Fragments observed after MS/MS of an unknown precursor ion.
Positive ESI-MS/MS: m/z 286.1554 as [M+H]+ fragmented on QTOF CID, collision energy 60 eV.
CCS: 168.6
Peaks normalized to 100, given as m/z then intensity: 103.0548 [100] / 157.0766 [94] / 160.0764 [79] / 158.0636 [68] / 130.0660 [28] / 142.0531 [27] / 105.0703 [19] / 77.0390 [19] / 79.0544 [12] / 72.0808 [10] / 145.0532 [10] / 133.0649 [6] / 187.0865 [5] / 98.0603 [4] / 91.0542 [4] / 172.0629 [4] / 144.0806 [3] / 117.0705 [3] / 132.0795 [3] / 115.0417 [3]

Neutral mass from [M+H]+: 286.1554 - 1.0073 = 285.1481 Da.
Against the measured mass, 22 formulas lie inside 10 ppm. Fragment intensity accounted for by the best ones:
C7H21FN7O2P +1.0 ppm, 71%
C9H19N9S -1.0 ppm, 73%
C16H19N3O2 +1.4 ppm, 86%
C9H16FN9O +6.8 ppm, 85%
Tied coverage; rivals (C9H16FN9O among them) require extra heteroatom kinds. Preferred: C16H19N3O2, +1.4 ppm, RDBE 9.
Major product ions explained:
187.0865 C11H11N2O+, loss of C5H9NO
157.0766 C10H9N2+, loss of C6H11NO2
142.0531 C9H6N2+, loss of C7H14NO2
98.0603 C5H8NO+, loss of C11H12N2O
91.0542 C7H7+, loss of C9H13N3O2; benzyl/tropylium
77.0390 C6H5+, loss of C10H15N3O2; phenyl
72.0808 C4H10N+, loss of C12H10N2O2
Identification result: 6-ethyl-2-[2-oxo-2-(pyrrolidin-1-yl)ethyl]-3,4-dihydroquinazolin-4-one (C16H19N3O2) with SMILES CCc1ccc2nc(CC(=O)N3CCCC3)[nH]c(=O)c2c1.
